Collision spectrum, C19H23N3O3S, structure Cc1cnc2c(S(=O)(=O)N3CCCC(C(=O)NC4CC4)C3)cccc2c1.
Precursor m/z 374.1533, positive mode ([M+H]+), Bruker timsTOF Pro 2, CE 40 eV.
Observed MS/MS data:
big peaks: m/z 206.0277 [C10H8NO2S+]	142.0658 [C10H8N+]
mid-size peaks: m/z 317.0958 [C16H17N2O3S+]	224.0378	174.0378	115.0547
small peaks: m/z 289.1012 [C15H17N2O2S+]	208.0255	190.0329 [C10H8NOS+]	152.1085 [C9H14NO+]	84.0806 [C5H10N+]	83.0731 [C5H9N+]	82.0650 [C5H8N+]
